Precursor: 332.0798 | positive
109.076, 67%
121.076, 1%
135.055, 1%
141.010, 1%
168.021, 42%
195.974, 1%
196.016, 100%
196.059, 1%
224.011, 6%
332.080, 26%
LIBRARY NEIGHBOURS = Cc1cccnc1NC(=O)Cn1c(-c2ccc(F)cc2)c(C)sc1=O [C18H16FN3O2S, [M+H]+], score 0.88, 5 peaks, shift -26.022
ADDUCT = [M+H]+
FORMULA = C16H14ClN3O3
FRAGMENTS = 224.011 C10H7ClNO3+, 196.016 C9H7ClNO2+, 168.021 C8H7ClNO+, 109.076 C6H9N2+
SMILES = O=C(CN1C(=O)COc2ccc(Cl)cc21)Nc1cnccc1C
INSTRUMENT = Orbitrap ID-X
COLLISION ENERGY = 30% (normalized)
